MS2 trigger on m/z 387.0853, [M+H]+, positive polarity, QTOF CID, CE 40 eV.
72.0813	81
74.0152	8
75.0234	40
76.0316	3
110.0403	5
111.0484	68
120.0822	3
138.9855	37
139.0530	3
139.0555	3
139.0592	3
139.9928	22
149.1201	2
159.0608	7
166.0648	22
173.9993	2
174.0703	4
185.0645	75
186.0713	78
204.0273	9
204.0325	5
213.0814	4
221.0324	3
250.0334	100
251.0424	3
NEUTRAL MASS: 386.0770
FORMULA: C16H19FN2O4S2
SMILES: CCN(CC)S(=O)(=O)c1ccc(S(=O)(=O)Nc2cccc(F)c2)cc1
